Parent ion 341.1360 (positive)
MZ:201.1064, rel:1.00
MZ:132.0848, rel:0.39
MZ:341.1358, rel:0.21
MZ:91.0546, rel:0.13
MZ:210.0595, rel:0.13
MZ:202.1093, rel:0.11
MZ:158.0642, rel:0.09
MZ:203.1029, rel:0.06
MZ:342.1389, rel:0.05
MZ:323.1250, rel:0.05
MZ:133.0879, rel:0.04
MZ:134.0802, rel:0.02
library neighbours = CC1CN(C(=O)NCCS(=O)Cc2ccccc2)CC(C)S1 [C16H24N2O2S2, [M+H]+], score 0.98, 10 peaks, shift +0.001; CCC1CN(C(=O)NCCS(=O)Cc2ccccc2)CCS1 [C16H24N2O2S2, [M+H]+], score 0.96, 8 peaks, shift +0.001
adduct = [M+H]+
formula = C16H24N2O2S2
fragments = 323.1250 C16H23N2OS2+, 210.0595 C10H12NO2S+, 201.1064 C9H17N2OS+, 158.0642 C7H12NOS+, 132.0848 C6H14NS+, 91.0546 C7H7+
groups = urea; thioether; benzene ring
smiles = c1ccccc1CS(=O)CCNC(=O)N1CCSC(C)(C)C1
instrument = Bruker timsTOF Pro 2
collision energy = 20 eV
ccs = 180.3
